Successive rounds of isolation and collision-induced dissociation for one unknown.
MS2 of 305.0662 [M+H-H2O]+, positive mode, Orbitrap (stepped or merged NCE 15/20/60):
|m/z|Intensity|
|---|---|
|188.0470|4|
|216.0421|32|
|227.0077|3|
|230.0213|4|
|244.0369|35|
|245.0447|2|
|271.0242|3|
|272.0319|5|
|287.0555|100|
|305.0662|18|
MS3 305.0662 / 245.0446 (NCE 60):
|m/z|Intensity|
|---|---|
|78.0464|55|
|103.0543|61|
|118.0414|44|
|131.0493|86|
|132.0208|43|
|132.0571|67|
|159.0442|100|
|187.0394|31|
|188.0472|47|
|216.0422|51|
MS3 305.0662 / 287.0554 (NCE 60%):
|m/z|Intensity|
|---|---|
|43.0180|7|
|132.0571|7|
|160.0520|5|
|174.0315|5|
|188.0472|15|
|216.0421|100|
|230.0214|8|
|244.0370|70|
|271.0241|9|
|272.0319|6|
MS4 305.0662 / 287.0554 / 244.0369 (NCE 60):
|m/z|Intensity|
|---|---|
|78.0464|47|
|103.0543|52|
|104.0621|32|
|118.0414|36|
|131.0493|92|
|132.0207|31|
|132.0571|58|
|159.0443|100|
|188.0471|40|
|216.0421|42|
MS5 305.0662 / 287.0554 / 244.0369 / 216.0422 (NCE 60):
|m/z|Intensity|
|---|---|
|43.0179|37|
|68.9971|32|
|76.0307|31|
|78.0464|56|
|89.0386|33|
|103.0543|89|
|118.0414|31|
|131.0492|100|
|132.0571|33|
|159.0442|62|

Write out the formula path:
C15H13O7+, minus C2H4O2 gives C13H9O5+
C15H13O7+, minus H2O gives C15H11O6+, minus C2H3O gives C13H8O5+, minus CO gives C12H8O4+
Q: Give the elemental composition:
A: C15H14O8
Q: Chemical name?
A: methyl 3,7,8-trihydroxy-3-methyl-10-oxo-1,4-dihydropyrano[4,3-b]chromene-9-carboxylate
Q: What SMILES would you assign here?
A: COC(=O)c1c(O)c(O)cc2oc3c(c(=O)c12)COC(C)(O)C3
